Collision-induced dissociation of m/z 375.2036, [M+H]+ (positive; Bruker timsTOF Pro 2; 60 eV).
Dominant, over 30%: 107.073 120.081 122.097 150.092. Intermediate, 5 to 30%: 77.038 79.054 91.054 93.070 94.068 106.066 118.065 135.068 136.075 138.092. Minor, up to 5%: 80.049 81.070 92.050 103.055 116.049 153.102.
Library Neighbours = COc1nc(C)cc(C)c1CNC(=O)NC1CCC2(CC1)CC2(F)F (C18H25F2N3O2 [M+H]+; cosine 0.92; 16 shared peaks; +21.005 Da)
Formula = C19H26N4O4
Fragments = 150.092 C9H12NO+, 122.097 C8H12N+, 120.081 C8H10N+, 107.073 C7H9N+, 93.070 C7H9+
Groups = amide, imide, methoxy, urea, pyridine
Name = 2-{2,4-dioxo-1,3-diazaspiro[4.5]decan-3-yl}-N-[(2-methoxy-4,6-dimethylpyridin-3-yl)methyl]acetamide
Smiles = COc1nc(C)cc(C)c1CNC(=O)CN1C(=O)NC2(CCCCC2)C1=O
